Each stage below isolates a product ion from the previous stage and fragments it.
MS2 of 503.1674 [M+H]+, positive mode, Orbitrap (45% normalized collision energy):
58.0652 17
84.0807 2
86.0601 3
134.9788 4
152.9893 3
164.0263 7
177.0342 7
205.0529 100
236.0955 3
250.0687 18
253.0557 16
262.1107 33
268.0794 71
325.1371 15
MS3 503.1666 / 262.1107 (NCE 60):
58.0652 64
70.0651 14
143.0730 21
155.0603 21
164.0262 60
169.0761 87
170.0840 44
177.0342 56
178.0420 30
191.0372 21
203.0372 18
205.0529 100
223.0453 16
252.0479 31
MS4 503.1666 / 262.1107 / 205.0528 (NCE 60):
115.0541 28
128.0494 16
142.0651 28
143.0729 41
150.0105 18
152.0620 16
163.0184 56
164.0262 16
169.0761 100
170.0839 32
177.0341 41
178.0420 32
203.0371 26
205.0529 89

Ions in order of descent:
C28H28ClN4OS+, minus C14H11NOS gives C14H17ClN3+, minus C3H7N gives C11H10ClN2+
formula: C28H27ClN4OS
smiles: Cc1ccc(NCCN(C)CCNc2ccnc3cc(Cl)ccc23)c2c(=O)c3ccccc3sc12
